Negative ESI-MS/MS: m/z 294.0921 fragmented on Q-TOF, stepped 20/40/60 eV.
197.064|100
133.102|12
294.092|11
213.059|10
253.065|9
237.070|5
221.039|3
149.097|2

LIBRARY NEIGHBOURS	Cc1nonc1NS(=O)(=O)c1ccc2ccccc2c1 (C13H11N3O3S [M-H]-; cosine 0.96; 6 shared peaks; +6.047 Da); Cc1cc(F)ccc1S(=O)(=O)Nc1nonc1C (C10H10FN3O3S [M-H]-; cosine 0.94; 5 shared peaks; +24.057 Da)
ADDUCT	[M-H]-
NEUTRAL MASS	295.0991
CANDIDATE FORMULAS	C13H17N3O3S (+1.1 ppm), C15H18ClNO3 (+6.3 ppm), C14H18NO4P (+6.9 ppm); 36 CHNOPSFCl formulas within 10 ppm
FORMULA	C13H17N3O3S
SMILES	Cc1nonc1NS(=O)(=O)c1ccc(C(C)(C)C)cc1
